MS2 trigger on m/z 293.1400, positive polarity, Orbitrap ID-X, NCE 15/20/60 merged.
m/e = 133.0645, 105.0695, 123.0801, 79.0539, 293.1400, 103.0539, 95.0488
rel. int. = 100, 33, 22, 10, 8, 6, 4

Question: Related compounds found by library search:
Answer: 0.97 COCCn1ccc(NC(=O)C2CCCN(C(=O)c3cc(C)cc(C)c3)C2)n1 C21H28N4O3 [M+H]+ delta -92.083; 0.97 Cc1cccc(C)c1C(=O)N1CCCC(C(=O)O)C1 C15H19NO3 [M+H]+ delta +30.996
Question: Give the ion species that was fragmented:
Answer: [M+H]+
Question: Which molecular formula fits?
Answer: C17H16N4O
Question: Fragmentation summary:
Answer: 133.0645 C9H9O+; 105.0695 C8H9+; 103.0539 C8H7+; 79.0539 C6H7+
Question: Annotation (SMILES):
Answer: Cc1cc(C)cc(C(=O)Nc2ccccc2-c2ncn[nH]2)c1
